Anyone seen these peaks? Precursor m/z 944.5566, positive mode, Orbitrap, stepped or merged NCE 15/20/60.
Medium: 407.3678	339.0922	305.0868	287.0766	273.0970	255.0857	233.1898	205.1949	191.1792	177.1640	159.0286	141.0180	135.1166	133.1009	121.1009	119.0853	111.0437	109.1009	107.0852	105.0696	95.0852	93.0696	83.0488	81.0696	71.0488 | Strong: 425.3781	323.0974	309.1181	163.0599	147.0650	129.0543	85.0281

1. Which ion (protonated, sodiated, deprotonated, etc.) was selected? [M+NH4]+
2. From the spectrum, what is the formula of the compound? C48H78O17
3. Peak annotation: 425.3781 C30H49O+, 407.3678 C30H47+, 323.0974 C12H19O10+, 309.1181 C12H21O9+, 163.0599 C6H11O5+, 147.0650 C6H11O4+, 129.0543 C6H9O3+, 85.0281 C4H5O2+
4. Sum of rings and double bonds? 10
5. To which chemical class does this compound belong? Prenol lipids / Terpene glycosides
6. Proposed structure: OC1C(O)C(C)OC(OC2C(OC3C(OC4CCC5(C)C(CCC6(C)C5CC=C5C7CC(C)(C)CC(O)C7(C)CCC56C)C4(C)C)OC(C(=O)O)C(O)C3O)OC(CO)C(O)C2O)C1O
7. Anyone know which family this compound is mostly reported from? Fabaceae
